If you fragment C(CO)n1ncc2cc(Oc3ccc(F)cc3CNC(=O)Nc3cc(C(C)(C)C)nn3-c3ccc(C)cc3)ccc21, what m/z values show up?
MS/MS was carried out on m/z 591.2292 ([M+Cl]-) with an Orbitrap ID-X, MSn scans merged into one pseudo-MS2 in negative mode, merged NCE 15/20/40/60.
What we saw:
strong (>30%): 228.150 [C14H18N3-] 555.251 [C31H32FN6O3-] 591.228
weak (<5%): 65.014 326.094
